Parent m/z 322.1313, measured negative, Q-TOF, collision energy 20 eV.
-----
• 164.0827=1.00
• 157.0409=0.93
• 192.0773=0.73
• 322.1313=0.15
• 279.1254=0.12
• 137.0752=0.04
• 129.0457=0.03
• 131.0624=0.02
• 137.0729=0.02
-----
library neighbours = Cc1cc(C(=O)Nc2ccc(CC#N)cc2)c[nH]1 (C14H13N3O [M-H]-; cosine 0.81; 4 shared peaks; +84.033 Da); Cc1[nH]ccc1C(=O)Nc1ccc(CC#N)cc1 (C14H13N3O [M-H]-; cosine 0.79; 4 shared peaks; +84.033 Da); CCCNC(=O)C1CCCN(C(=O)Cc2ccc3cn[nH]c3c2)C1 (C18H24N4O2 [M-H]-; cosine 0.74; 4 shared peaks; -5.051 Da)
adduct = [M-H]-
neutral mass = 323.1382
candidate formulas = C17H17N5O2 (+1.1 ppm), C16H21NO6 (+5.2 ppm), C13H23ClFN3O3 (-8.1 ppm); 34 CHNOPSFCl formulas within 10 ppm
formula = C17H17N5O2
precursor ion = C17H16N5O2-
fragments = 279.1254 C16H15N4O-; 192.0773 C9H10N3O2-; 164.0827 C8H10N3O-; 157.0409 C9H5N2O-; 129.0457 C8H5N2-
groups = nitrile, urea, benzene ring, pyrimidine
smiles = Cn1cnc2c(c1=O)CCN(C(=O)NCc1ccc(C#N)cc1)C2
